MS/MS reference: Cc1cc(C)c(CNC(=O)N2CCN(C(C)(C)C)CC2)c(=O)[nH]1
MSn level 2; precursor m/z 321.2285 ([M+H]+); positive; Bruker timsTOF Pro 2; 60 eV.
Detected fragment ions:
77.0398[2]; 80.0506[3] C5H6N+; 87.0927[16] C4H11N2+; 91.0553[3]; 92.0504[3] C6H6N+; 93.0587[21] C6H7N+; 106.0664[3] C7H8N+; 107.0501[12] C7H7O+; 107.0735[4] C7H9N+; 108.0818[40] C7H10N+; 135.0447[7]; 136.0764[100] C8H10NO+
CCS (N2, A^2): 183.5
